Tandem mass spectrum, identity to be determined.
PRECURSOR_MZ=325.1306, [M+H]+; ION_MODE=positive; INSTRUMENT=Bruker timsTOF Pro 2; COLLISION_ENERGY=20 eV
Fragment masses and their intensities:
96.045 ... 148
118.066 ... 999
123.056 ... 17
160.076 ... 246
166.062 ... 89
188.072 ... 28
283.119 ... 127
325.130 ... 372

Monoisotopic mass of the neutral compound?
324.1222
Determine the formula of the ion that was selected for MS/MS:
C17H17N4O3+
Parent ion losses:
C2H2O (ketene) to 283.119
Top-ranked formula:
C17H16N4O3
Index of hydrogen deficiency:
12
Which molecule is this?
1-[(2S)-2-{3-[(2-methyl-1,3-oxazol-5-yl)methyl]-1,2,4-oxadiazol-5-yl}-2,3-dihydro-1H-indol-1-yl]ethan-1-one
Structure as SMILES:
CC(=O)N1c2ccccc2CC1c1nc(Cc2cnc(C)o2)no1
